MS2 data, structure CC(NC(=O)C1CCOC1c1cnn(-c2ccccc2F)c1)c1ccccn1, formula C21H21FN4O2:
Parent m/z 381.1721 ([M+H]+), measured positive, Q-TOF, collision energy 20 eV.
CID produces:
106.065; 0.17 / 123.092; 0.29 / 149.072; 1.00 / 219.114; 0.26 / 233.109; 0.32 / 259.088; 0.15 / 363.162; 0.05 / 381.172; 0.50
